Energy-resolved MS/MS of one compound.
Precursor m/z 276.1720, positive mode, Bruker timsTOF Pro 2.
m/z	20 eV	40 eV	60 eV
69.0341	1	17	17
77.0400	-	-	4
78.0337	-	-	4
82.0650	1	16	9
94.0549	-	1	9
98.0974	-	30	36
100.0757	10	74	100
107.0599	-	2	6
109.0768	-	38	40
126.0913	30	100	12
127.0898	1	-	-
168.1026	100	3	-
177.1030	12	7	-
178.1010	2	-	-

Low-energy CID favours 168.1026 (C9H14NO2+), whereas high-energy CID favours 100.0757 (C5H10NO+).
- Which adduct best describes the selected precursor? [M+H]+
- Major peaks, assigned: 177.1030 C10H13N2O+; 168.1026 C9H14NO2+; 126.0913 C7H12NO+; 109.0768 C6H9N2+; 100.0757 C5H10NO+; 98.0974 C6H12N+; 82.0650 C5H8N+; 69.0341 C4H5O+
- Empirical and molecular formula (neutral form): C15H21N3O2
- Assigned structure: CC(CC(=O)N(C)c1ccccn1)N1CCCCC1=O
- Proper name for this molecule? N-methyl-3-(2-oxopiperidin-1-yl)-N-(pyridin-2-yl)butanamide
